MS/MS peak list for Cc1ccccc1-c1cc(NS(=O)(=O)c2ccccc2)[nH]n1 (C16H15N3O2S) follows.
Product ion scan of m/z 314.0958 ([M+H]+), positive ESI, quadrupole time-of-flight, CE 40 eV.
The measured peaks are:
Intense (30-100%) at m/z 130.066	131.069	173.095.
Moderate (5-30%) at m/z 117.070	115.055	172.088 [C10H10N3+]	157.076 [C10H9N2+]	144.081.
CCS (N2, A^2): 176.5
